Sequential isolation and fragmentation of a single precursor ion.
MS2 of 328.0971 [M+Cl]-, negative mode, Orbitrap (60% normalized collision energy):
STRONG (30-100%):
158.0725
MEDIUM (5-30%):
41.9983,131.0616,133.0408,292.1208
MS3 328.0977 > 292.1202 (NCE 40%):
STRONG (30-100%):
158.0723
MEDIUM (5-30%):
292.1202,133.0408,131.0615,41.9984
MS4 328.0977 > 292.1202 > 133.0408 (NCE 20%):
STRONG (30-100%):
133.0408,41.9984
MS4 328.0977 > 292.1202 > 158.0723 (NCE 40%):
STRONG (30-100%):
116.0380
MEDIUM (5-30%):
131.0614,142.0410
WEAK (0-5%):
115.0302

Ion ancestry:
C16H15ClN5O- -(ClH)-> C16H14N5O- -(C9H9N3)-> C7H5N2O-
C16H15ClN5O- -(ClH)-> C16H14N5O- -(C7H6N2O)-> C9H8N3-
FORMULA: C16H15N5O
SMILES: c1(-c2cncc(C(=O)Nc3ccnc(C)c3)c2)cnn(C)c1
